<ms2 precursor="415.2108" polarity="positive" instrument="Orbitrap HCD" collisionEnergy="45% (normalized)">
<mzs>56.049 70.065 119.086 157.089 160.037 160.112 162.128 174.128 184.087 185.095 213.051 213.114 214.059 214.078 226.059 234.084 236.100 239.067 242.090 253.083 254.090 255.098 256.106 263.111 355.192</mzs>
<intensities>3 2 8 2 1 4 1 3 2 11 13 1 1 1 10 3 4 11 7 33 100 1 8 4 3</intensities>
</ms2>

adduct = [M+H]+
neutral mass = 414.2031
precursor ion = C23H26F3N4+
formula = C23H25F3N4
smiles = FC(F)(F)c1c(CN2CCC(c3ccccc3)CC2)ccn2c(CC3CC3)nnc12
